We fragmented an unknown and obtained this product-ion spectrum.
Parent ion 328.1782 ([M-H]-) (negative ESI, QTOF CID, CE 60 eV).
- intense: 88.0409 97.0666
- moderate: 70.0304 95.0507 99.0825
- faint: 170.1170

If [M-H]- is correct, the neutral compound is 328.1782 + 1.0073 = 329.1855 Da.
The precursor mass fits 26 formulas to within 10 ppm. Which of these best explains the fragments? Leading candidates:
C17H23N5O2 +0.9 ppm, 100%
C14H24FN5O3 -2.6 ppm, 100%
C15H28N3O3P -4.1 ppm, 100%
C16H28ClN3O2 -4.6 ppm, 100%
C16H27NO6 +5.0 ppm, 100%
Fragments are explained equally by C17H23N5O2 and C16H27NO6; identified formula C17H23N5O2 (+0.9 ppm, RDBE 9).
Fragment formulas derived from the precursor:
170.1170 C9H16NO2-, loss of C8H6N4
99.0825 C6H11O-, loss of C11H11N5O
97.0666 C6H9O-, loss of C11H13N5O
95.0507 C6H7O-, loss of C11H15N5O
88.0409 C3H6NO2-, loss of C14H16N4
70.0304 C3H4NO-, loss of C14H18N4O
Substructures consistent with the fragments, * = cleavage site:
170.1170 *NC(=O)C(C)OC1CCCCC1
99.0825 *OC1CCCCC1
97.0666 *OC1CCCCC1
88.0409 *NC(=O)C(C)O*
Note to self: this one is CC(OC1CCCCC1)C(=O)NCc1ccc(-c2nnn[nH]2)cc1, C17H23N5O2.
